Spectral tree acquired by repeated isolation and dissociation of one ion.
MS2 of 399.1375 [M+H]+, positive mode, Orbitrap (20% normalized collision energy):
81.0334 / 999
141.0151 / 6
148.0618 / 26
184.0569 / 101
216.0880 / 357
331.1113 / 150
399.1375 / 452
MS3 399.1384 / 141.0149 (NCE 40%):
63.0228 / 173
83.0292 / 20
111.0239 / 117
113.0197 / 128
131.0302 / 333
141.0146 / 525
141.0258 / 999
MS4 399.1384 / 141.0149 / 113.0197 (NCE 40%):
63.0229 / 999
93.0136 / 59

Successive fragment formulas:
C19H17F2N6O2+, minus C12H14N6O gives C7H3F2O+, minus CO gives C6H3F2+
FORMULA	C19H16F2N6O2
NAME	2,4-difluoro-N-(2-(4-((furan-2-ylmethyl)amino)-1H-pyrazolo(3,4-d)pyrimidin-1-yl)ethyl)benzamide
SMILES	O=C(NCCn1ncc2c(NCc3ccco3)ncnc21)c1ccc(F)cc1F
